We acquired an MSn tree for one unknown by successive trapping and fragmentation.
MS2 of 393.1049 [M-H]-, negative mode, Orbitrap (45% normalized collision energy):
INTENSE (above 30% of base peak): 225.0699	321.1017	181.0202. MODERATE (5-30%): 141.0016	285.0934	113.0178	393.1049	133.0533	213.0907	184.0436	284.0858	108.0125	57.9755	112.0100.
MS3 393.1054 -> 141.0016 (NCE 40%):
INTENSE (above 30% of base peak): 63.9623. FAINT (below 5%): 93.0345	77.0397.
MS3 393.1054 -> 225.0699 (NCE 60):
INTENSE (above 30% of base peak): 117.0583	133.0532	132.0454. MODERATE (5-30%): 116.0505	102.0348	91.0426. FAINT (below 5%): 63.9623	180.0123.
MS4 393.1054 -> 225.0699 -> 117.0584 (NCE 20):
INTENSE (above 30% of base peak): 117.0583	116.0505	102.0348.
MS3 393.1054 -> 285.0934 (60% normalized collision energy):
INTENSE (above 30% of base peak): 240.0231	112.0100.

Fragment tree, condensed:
C17H21N4O3S2- -(C7H8N2OS)-> C10H13N2O2S-
formula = C17H22N4O3S2
smiles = Cc1cnc(NC(=O)c2cc(S(=O)(=O)N(C)C)ccc2N2CCCC2)s1
